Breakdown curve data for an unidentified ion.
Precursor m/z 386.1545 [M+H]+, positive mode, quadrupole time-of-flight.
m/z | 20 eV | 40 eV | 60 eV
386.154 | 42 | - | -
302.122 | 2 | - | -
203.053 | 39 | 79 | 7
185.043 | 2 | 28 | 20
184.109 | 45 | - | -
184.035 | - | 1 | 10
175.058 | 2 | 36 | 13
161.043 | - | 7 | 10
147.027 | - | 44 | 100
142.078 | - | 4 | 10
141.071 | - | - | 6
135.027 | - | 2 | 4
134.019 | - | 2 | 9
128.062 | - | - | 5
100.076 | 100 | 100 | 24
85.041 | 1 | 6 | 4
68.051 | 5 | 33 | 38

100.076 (C5H10NO+) is most intense at low collision energy but is overtaken by 147.027 (C9H7S+) at high collision energy.
1. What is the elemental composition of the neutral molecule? C20H23N3O3S
2. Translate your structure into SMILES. COC1CC(c2nnc(C)o2)N(C(=O)CCCc2csc3ccccc23)C1
